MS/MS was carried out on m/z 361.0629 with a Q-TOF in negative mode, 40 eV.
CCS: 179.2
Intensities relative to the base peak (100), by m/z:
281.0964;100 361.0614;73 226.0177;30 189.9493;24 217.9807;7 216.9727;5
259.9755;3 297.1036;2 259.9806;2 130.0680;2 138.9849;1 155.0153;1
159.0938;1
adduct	[M-H]-
formula	C14H19ClN2O5S
smiles	CC(CN1CCOCC1)NS(=O)(=O)c1ccc(C(=O)O)c(Cl)c1
